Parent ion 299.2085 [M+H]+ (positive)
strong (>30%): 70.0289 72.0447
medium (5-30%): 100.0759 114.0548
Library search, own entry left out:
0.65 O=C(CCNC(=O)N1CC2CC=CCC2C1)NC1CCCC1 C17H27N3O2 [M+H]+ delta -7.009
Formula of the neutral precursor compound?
C14H26N4O3
Indicative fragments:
100.0759 = methylene-morpholinium
What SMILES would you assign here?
CCN(CC)C(=O)N1CCN(C(=O)N2CCOCC2)CC1
Which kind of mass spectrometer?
Bruker timsTOF Pro 2
Which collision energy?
60 eV
Collision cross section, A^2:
166.2
